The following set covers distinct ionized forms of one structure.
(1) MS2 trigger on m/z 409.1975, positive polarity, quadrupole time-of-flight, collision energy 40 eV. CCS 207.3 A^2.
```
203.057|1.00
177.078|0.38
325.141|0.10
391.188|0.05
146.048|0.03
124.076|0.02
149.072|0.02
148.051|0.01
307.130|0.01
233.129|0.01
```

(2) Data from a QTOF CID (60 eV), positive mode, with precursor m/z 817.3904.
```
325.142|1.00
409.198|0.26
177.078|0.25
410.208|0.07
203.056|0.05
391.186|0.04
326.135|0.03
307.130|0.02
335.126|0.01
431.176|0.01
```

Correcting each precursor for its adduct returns 408.1902 from 409.1975 as [M+H]+, 408.1916 from 817.3904 as [2M+H]+.
formula: C21H24N6O3
fragments: from the [2M+H]+ precursor, 409.198 C21H25N6O3+; 325.142 C16H17N6O2+; 203.056 C9H7N4O2+; 177.078 C8H9N4O+
smiles: c1(C(=O)Nc2cc(NC(=O)C(C)(C)C)ccc2C)cnn(-c2ccc(=O)[nH]n2)c1C
